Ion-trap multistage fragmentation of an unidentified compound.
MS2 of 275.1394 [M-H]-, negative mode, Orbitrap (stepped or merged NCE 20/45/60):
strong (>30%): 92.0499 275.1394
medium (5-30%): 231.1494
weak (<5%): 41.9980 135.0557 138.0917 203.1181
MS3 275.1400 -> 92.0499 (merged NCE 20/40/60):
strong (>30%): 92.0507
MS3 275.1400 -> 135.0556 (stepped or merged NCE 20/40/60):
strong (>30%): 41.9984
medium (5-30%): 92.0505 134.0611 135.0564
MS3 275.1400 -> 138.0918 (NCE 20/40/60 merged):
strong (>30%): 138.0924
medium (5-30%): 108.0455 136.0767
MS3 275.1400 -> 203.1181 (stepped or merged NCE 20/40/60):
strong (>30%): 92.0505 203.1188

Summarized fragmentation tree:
C15H19N2O3- -(C9H13NO3)-> C6H6N-
C15H19N2O3- -(C8H12O2)-> C7H7N2O-
C15H19N2O3- -(C7H7NO2)-> C8H12NO-
C15H19N2O3- -(C3H4O2)-> C12H15N2O-
Formula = C15H20N2O3
Smiles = Cc1cc(C(=O)N2CCC(CCC(=O)O)CC2)ccn1
